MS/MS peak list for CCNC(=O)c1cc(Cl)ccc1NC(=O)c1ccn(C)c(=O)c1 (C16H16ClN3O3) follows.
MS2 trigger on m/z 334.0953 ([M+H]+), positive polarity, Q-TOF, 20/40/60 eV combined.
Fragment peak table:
289.0382 100 C14H10ClN2O3+
220.0167 10
192.0215 7
179.9853 8 C8H3ClNO2+
136.0399 6 C7H6NO2+
108.0448 7 C6H6NO+
80.0496 14 C5H6N+
CCS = 183.0
